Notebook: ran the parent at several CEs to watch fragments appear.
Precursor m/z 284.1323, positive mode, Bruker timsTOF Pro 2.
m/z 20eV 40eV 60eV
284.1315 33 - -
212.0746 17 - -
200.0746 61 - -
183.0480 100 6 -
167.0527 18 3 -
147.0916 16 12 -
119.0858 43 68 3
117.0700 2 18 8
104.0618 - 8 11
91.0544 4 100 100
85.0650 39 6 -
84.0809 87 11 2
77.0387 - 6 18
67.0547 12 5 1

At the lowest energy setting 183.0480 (C9H11O2S+) is the base peak; at the highest, 91.0544 (C7H7+) is.
- Ionization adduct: [M+H]+
- Give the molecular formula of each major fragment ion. 212.0746 C10H14NO2S+; 200.0746 C9H14NO2S+; 183.0480 C9H11O2S+; 167.0527 C9H11OS+; 119.0858 C9H11+; 117.0700 C9H9+; 104.0618 C8H8+; 91.0544 C7H7+
- Elemental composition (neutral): C14H21NO3S
- Proposed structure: c1cc(S(=O)(=O)NCC2CCCO2)ccc1C(C)C
